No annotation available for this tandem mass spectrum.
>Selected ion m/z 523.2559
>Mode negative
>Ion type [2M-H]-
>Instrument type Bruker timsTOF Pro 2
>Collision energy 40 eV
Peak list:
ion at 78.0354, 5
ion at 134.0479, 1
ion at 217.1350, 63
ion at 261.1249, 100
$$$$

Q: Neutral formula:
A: C14H18N2O3
Q: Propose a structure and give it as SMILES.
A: C1CCC(CC(=O)O)CCN1C(=O)c1ccncc1
Q: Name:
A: 2-[1-(pyridine-4-carbonyl)azepan-4-yl]acetic acid
